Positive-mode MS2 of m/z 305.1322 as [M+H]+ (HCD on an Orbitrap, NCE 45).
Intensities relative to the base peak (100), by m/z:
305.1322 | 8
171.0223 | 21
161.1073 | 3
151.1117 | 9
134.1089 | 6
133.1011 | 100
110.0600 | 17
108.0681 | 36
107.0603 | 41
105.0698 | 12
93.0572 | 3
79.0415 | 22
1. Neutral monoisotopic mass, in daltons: 304.1245
2. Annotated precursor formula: C16H21N2O2S+
3. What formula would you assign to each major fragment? 171.0223 C6H7N2O2S+; 134.1089 C10H14+; 133.1011 C10H13+; 108.0681 C6H8N2+; 107.0603 C6H7N2+; 93.0572 C6H7N+; 79.0415 C5H5N+
4. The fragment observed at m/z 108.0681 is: C6H8N2+
5. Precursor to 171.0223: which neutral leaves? C10H14
6. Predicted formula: C16H20N2O2S
7. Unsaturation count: 8
8. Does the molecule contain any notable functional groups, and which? sulfonamide, benzene ring, pyridine
9. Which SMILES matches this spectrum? Cc1cc(C)c(C)c(S(=O)(=O)NCc2ccccn2)c1C
